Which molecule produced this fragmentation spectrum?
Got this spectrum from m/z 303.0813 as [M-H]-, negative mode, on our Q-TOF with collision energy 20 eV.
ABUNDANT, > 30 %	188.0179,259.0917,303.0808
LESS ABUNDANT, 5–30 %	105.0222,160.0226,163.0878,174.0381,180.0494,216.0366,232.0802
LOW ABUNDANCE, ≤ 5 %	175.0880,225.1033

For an [M-H]- ion, the uncharged species has mass 303.0813 + 1.0073 = 304.0886 Da.
We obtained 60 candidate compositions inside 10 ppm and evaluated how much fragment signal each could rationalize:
C15H16N2O3S +1.4 ppm, 100%
C9H17N6O2PS +4.8 ppm, 100%
C12H14F2N2O5 +4.9 ppm, 96%
C8H13FN8O2S +6.4 ppm, 100%
Coverage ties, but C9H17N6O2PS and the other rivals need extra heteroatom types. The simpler C15H16N2O3S is right (+1.4 ppm; RDBE 9).
Annotated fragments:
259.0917 C14H15N2OS-, loss of carbon dioxide (CO2)
216.0366 C11H8N2OS-, loss of C4H7O2
180.0494 C9H10NOS-, loss of C6H5NO2
163.0878 C9H11N2O-, loss of C6H4O2S
105.0222 C6H3NO-, loss of C9H12NO2S
Proposed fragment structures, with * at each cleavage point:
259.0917 *c1cccc(C(=O)N(Cc2cccs2)C(C)C)n1
216.0366 *c1cccc(C(=O)N(*)Cc2cccs2)n1
180.0494 *C(=O)N(Cc1cccs1)C(C)C
163.0878 *c1cccc(C(=O)N(*)C(C)C)n1
Identified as 6-[(propan-2-yl)[(thiophen-2-yl)methyl]carbamoyl]pyridine-2-carboxylic acid (C15H16N2O3S); SMILES: CC(C)N(Cc1cccs1)C(=O)c1cccc(C(=O)O)n1
